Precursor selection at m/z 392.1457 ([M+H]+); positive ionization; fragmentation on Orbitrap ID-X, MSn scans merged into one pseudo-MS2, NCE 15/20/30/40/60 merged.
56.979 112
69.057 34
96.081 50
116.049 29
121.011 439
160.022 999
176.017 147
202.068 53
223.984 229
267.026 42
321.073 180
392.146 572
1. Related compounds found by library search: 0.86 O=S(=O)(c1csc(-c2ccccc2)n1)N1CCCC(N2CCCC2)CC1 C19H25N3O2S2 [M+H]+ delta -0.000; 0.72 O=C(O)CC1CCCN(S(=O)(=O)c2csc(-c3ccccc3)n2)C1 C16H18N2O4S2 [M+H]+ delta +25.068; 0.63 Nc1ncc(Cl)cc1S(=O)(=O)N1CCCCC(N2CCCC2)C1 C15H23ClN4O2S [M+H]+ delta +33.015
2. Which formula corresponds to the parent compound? C19H25N3O2S2
3. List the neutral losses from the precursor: C4H9N (pyrrolidine) to 321.073
4. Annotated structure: O=S(=O)(c1cnc(-c2ccccc2)s1)N1CCCC(N2CCCC2)CC1
